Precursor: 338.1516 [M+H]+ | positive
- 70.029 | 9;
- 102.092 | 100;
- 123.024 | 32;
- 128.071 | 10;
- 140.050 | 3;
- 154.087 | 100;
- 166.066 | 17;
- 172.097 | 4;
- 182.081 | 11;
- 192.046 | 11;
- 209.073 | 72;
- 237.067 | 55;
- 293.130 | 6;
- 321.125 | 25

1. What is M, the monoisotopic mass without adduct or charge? 337.1438
2. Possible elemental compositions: C16H26ClF2NS (+0.2 ppm), C16H20FN3O4 (+1.6 ppm), C12H25ClN5O2P (+2.6 ppm), C11H21ClFN7O2 (+4.1 ppm), C15H23F3NO2P (+7.3 ppm); 48 CHNOPSFCl formulas within 10 ppm
3. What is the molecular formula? C16H20FN3O4
4. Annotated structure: CCOC1CN(C(=O)C(CC(N)=O)NC(=O)c2ccccc2F)C1
5. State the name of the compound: 4-(3-ethoxyazetidin-1-yl)-3-[(2-fluorophenyl)formamido]-4-oxobutanamide
6. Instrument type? Bruker timsTOF Pro 2
7. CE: 20 eV
8. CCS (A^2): 180.0
